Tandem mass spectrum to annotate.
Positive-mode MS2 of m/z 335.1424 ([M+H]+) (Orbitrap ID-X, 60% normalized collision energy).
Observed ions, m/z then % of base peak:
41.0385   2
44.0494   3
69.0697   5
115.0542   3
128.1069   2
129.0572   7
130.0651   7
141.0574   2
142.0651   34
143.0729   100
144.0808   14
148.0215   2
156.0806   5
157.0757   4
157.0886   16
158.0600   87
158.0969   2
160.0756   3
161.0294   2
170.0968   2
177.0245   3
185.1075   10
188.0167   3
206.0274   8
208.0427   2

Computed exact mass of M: 334.1351
Precursor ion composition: C17H23N2O3S+
For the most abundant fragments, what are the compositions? 206.0274 C10H8NO2S+; 144.0808 C10H10N+; 143.0729 C10H9N+; 142.0651 C10H8N+; 130.0651 C9H8N+
Assign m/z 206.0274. C10H8NO2S+
What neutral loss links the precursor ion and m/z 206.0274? C7H15NO
Write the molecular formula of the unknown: C17H22N2O3S
How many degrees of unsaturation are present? 8
Which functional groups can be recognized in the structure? sulfonamide, benzene ring, pyridine, morpholine
Best-matching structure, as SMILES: CCC1(C)COCCN1S(=O)(=O)c1c(C)ccc2ncccc12
